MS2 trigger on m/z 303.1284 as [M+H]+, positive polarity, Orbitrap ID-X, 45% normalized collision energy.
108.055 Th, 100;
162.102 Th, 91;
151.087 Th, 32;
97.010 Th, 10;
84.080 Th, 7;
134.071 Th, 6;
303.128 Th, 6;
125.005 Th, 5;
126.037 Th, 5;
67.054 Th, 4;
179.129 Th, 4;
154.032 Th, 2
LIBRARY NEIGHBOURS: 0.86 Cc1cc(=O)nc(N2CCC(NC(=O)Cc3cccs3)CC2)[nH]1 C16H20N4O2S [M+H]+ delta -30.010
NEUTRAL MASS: 302.1201
CANDIDATE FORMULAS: C20H15FN2 (-2.7 ppm), C15H18N4OS (+3.3 ppm), C14H20ClFN2O2 (+4.6 ppm); 19 CHNOPSFCl formulas within 5 ppm
FORMULA: C15H18N4OS
RDBE: 9
GROUPS: amide, pyrrolidine, thiophene, pyrimidine
SMILES: O=C(Cc1ccsc1)NCC1CCCN1c1ncccn1
NAME: N-{[1-(pyrimidin-2-yl)pyrrolidin-2-yl]methyl}-2-(thiophen-3-yl)acetamide
